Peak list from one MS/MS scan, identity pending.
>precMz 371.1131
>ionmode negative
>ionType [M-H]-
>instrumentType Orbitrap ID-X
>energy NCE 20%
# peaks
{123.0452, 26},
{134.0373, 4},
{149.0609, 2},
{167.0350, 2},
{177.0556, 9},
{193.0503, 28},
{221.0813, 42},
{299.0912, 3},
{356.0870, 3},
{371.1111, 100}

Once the [M-H]- adduct is accounted for, M = 371.1131 + 1.0073 = 372.1204 Da.
Q: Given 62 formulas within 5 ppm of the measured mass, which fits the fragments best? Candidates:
C20H20O7 -1.4 ppm, 97%
C13H17FN6O6 +2.7 ppm, 100%
C11H19F3N6O3S +3.3 ppm, 100%
Parsimony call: C20H20O7 (-1.4 ppm, RDBE 11) beats C13H17FN6O6, which covers the fragments equally but needs more heteroatom kinds.
Interpreting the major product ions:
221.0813 C12H13O4-, loss of C8H6O3
193.0503 C10H9O4-, loss of C10H10O3
177.0556 C10H9O3-, loss of C10H10O4
134.0373 C8H6O2-, loss of C12H13O5
123.0452 C7H7O2-, loss of C13H12O5
Candidate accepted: COc1cc(C(=O)C2(C)OC2(C)C(=O)c2ccc(O)c(OC)c2)ccc1O, C20H20O7.
Q: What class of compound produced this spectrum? Lignans, neolignans and related compounds / Dibenzylbutane lignans
